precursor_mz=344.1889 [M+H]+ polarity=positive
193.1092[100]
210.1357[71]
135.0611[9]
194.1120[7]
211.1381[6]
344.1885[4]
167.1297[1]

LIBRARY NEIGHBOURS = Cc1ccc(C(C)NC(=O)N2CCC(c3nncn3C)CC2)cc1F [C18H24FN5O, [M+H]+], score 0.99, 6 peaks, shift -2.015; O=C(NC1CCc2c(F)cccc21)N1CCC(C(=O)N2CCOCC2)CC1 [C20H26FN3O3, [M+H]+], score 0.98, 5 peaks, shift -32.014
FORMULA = C18H22FN5O
SMILES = Cn1cnnc1C1CCN(C(=O)NC2CCc3c(F)cccc32)CC1
NAME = N-(4-fluoro-2,3-dihydro-1H-inden-1-yl)-4-(4-methyl-4H-1,2,4-triazol-3-yl)piperidine-1-carboxamide
INSTRUMENT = Bruker timsTOF Pro 2
COLLISION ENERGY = 20 eV
CCS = 182.3
